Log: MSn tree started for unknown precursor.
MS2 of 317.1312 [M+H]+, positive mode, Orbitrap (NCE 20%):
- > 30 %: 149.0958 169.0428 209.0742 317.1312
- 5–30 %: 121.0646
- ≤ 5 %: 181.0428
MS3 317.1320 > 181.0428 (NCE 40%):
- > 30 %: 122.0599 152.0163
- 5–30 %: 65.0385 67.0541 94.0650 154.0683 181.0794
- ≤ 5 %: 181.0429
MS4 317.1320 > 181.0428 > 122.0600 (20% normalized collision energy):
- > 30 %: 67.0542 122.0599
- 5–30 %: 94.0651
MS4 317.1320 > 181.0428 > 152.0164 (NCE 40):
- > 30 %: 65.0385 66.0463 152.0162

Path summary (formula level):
C17H21N2O2S+ -(C9H12O)-> C8H9N2OS+ -(CHNS)-> C7H8NO+
C17H21N2O2S+ -(C9H12O)-> C8H9N2OS+ -(CH3N)-> C7H6NOS+
1. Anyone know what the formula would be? C17H20N2O2S
2. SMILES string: Cc1ccc(OCCCSc2nc(=O)c3c([nH]2)CCC3)cc1
